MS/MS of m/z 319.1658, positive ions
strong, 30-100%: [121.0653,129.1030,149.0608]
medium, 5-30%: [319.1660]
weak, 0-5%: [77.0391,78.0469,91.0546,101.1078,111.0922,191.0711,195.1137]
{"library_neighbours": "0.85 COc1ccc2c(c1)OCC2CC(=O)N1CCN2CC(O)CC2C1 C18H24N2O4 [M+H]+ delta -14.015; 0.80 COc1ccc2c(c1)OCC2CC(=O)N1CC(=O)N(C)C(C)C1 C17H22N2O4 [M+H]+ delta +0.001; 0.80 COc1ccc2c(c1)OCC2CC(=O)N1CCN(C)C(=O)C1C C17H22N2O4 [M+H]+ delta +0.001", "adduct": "[M+H]+", "candidate_formulas": "C10H22N8O2S (-0.4 ppm), C12H25F3N2O2S (-1.1 ppm), C17H22N2O4 (+1.8 ppm), C12H22F4N2O3 (+5.9 ppm), C7H24Cl2N10 (+7.2 ppm); 33 CHNOPSFCl formulas within 10 ppm", "formula": "C17H22N2O4", "precursor_ion": "C17H23N2O4+", "diagnostic_ions": "91.0546 = benzyl/tropylium, 77.0391 = phenyl", "groups": "amide, lactam, methoxy, benzene ring", "smiles": "COc1ccc2c(c1)OCC2CC(=O)N(C)C1CCN(C)C1=O", "instrument": "Bruker timsTOF Pro 2", "collision_energy": "20/40/60 eV combined", "ccs": "168.3"}
